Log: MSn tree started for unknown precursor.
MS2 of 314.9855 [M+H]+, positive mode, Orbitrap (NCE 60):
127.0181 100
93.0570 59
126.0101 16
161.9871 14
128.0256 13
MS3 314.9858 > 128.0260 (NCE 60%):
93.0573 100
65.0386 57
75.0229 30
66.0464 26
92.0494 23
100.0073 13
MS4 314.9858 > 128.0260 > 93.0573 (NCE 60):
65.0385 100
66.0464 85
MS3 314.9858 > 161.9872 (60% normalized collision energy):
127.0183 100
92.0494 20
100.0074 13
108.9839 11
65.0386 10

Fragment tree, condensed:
C13H10Cl3N2O+ -(C7H3Cl2NO)-> C6H7ClN+ -(Cl)-> C6H7N+
C13H10Cl3N2O+ -(C7H4ClNO)-> C6H6Cl2N+
Composition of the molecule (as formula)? C13H9Cl3N2O
Assigned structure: O=C(Nc1ccc(Cl)cc1)Nc1ccc(Cl)c(Cl)c1
Library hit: Triclocarban
